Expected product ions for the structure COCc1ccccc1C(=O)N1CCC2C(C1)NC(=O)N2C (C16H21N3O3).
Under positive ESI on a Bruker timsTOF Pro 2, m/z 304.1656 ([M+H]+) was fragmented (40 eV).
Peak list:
#m/z,rel. int. %
82.065,7
91.054,50
96.081,11
111.055,18
113.071,2
119.049,100
134.060,16
139.087,24
146.060,76
149.060,99
160.077,2
198.090,3
226.097,10
244.109,5
272.139,39
CCS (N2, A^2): 162.0
